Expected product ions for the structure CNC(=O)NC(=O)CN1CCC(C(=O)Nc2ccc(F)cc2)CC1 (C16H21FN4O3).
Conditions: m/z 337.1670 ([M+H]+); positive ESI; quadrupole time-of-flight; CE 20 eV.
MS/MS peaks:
strong (>30%): 306.1252 [C15H17FN3O3+]
medium (5-30%): 195.0770 [C9H11N2O3+] 235.1244 [C13H16FN2O+]
weak (<5%): 169.0980 280.1463 [C14H19FN3O2+] 337.1688 [C16H22FN4O3+]
CCS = 185.5
